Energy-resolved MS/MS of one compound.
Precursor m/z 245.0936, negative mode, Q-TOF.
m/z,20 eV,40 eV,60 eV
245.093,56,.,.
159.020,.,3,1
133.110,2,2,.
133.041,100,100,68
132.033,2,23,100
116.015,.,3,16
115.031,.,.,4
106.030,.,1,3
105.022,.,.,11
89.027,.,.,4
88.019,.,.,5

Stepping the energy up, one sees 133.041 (C7H5N2O-) lose its lead to 132.033 (C7H4N2O-).
Adduct	[M-H]-
Formula	C13H14N2O3
Name	N-(5-cyano-2-hydroxyphenyl)-2-(oxolan-2-yl)acetamide
Smiles	Oc1ccc(C#N)cc1NC(=O)CC1CCCO1
